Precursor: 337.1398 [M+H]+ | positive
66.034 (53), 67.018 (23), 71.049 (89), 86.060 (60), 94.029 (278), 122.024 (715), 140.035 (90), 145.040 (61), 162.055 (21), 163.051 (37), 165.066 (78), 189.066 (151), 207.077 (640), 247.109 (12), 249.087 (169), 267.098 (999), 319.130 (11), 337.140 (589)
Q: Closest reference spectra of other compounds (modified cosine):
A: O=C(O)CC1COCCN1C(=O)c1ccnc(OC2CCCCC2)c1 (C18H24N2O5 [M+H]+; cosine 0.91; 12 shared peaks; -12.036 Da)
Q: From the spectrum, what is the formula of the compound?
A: C16H20N2O6
Q: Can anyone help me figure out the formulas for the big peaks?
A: 267.098 C12H15N2O5+; 207.077 C10H11N2O3+; 122.024 C6H4NO2+
Q: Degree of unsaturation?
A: 8
Q: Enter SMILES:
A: O=C(O)CC1COCCN1C(=O)c1ccnc(OC2CCOC2)c1
Q: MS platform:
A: Bruker timsTOF Pro 2
Q: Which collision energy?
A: 20/40/60 eV combined
Q: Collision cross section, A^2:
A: 178.8
